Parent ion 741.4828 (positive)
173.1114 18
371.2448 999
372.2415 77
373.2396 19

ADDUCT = [2M+H]+
FORMULA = C21H30N4O2
FRAGMENTS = 371.2448 C21H31N4O2+
INSTRUMENT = Bruker timsTOF Pro 2
COLLISION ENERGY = 40 eV
CCS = 269.8
